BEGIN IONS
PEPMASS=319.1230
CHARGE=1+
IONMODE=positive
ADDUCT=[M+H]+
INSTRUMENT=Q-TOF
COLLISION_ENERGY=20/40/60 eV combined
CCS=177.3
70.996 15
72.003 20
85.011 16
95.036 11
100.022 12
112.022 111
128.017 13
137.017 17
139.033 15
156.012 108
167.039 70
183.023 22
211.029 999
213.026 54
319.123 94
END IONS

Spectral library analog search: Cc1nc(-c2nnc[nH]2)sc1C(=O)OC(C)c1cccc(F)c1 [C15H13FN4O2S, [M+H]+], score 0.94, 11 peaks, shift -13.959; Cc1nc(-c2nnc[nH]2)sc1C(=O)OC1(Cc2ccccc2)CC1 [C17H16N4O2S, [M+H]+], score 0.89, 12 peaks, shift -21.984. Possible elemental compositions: C11H21ClF2N2O4 (-0.2 ppm), C15H18N4O2S (+2.1 ppm), C12H22ClF3N2S (+4.1 ppm), C19H20ClFO (-9.3 ppm), C11H20F2O8 (+9.7 ppm); 59 CHNOPSFCl formulas within 10 ppm. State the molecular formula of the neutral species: C15H18N4O2S. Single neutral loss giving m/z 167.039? C9H12O2. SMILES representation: C#CCC(OC(=O)c1sc(-c2nnc[nH]2)nc1C)C(C)(C)C.
